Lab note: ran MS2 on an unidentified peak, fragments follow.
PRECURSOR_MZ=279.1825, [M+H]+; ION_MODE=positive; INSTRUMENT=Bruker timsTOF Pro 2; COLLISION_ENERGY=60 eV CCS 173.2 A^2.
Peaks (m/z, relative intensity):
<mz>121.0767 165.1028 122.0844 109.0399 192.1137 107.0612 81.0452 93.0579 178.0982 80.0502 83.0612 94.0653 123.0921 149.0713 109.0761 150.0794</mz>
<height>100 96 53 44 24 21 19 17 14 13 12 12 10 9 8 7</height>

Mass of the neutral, [M+H]+ basis: 279.1825 - 1.0073 = 278.1752 Da
With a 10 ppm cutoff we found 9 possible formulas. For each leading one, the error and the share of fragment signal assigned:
C14H22N4O2 +3.4 ppm, 100%
C9H23ClN8 +6.5 ppm, 45%
C9H20F2N8 -9.6 ppm, 52%
Best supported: C14H22N4O2, mass error +3.4 ppm, RDBE 6.
Fragment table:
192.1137 C10H14N3O+, loss of C4H9NO
165.1028 C9H13N2O+, loss of C5H10N2O
122.0844 C7H10N2+, loss of C7H13N2O2
121.0767 C7H9N2+, loss of C7H14N2O2
109.0399 C5H5N2O+, loss of C9H18N2O
Possible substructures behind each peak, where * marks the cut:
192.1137 *C(*)NC(=O)c1cc(C(C)(C)C)nn1C
165.1028 *C(=O)c1cc(C(C)(C)C)nn1C
109.0399 *C(=O)c1cc(*)nn1C
Compound: 3-tert-butyl-1-methyl-N-(1-methyl-2-oxopyrrolidin-3-yl)-1H-pyrazole-5-carboxamide. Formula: C14H22N4O2. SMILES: CN1CCC(NC(=O)c2cc(C(C)(C)C)nn2C)C1=O.
